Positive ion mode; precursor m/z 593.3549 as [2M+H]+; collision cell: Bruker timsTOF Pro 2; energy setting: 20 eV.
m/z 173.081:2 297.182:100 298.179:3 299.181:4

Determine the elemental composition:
C16H20N6
Note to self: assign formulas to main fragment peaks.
297.182 C16H21N6+
Functional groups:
benzene ring, pyrazole
Write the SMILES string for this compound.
CC(C)(C)n1cc(CNc2nncn2-c2ccccc2)cn1
